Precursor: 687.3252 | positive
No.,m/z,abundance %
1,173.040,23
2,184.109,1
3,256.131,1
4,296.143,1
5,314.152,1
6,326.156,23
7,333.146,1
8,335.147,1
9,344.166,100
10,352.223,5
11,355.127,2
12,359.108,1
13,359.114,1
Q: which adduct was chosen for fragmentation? [2M+H]+
Monoisotopic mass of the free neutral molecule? 343.1584
Give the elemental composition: C20H22FNO3
Total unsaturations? 10
Top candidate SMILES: O=C(c1ccc(F)c2ccccc12)N1CCCC1C1COCCC1O
Identify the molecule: 3-[1-(4-fluoronaphthalene-1-carbonyl)pyrrolidin-2-yl]oxan-4-ol
Instrument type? Bruker timsTOF Pro 2
Energy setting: 20/40/60 eV combined
CCS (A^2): 246.8
